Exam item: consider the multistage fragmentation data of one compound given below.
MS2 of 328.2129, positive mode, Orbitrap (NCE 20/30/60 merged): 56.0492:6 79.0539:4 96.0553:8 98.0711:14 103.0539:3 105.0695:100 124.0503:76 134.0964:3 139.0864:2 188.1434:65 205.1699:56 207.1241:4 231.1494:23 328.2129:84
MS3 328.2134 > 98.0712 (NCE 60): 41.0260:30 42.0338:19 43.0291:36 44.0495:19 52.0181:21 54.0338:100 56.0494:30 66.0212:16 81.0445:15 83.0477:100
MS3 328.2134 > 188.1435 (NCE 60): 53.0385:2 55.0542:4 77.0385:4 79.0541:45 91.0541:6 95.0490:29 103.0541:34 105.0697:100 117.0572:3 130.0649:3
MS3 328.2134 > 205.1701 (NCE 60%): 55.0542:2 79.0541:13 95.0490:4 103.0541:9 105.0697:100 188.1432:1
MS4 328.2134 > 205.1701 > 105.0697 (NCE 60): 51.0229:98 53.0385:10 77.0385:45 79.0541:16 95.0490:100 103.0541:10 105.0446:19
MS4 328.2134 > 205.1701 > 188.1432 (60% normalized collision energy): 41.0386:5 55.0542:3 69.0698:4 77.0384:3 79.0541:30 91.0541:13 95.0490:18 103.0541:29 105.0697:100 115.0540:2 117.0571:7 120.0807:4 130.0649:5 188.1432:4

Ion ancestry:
C18H26N5O+ -(C14H18N2O)-> C4H8N3+
C18H26N5O+ -(C5H8N4O)-> C13H18N+
C18H26N5O+ -(C5H5N3O)-> C13H21N2+ -(C5H12N2)-> C8H9+
C18H26N5O+ -(C5H5N3O)-> C13H21N2+ -(H3N)-> C13H18N+
Q: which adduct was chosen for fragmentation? [M+H]+. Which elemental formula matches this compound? C18H25N5O. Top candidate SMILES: Cn1ccc(NC(=O)NC2CCN(CCc3ccccc3)CC2)n1.
